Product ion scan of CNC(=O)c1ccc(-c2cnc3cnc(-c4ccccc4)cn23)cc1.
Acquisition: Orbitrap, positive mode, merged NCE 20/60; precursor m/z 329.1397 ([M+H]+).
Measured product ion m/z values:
strong (>30%): 272.1188 [C18H14N3+] 329.1400 [C20H17N4O+]
medium (5-30%): 58.0288 [C2H4NO+] 91.0542 115.0543 118.0652 [C8H8N+] 120.0809 128.0495 142.0652 146.0602 169.0763 245.1078 270.1032 [C18H12N3+] 271.1110
weak (<5%): 103.0543 218.0969
